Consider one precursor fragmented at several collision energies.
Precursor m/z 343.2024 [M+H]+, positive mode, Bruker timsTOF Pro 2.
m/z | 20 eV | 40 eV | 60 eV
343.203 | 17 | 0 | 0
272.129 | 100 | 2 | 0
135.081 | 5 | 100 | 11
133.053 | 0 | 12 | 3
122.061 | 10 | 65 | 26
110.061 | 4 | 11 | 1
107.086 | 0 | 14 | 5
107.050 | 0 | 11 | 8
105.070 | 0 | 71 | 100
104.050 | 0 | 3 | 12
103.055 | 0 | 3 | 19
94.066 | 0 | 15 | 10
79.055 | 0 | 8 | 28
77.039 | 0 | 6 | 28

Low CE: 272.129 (C16H18NO3+) most intense. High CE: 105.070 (C8H9+) most intense.
{"fragments": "272.129 C16H18NO3+; 135.081 C9H11O+; 133.053 C8H7NO+; 122.061 C7H8NO+; 110.061 C6H8NO+; 107.086 C8H11+; 107.050 C7H7O+; 105.070 C8H9+", "formula": "C20H26N2O3", "smiles": "Cc1cccc(OCC(=O)NCC(c2ccco2)N2CCCC2)c1C"}
